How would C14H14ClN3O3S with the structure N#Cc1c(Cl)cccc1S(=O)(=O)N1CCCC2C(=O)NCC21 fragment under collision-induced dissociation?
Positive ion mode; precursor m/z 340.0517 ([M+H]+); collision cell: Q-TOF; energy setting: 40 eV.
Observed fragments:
strong (>30%): 110.0610
medium (5-30%): 79.0549 81.0704 82.0293 82.0658 83.0737 96.0454 96.0815 124.0763 135.9958 139.0866 140.0959 164.0024 199.9573 216.9843 283.0308
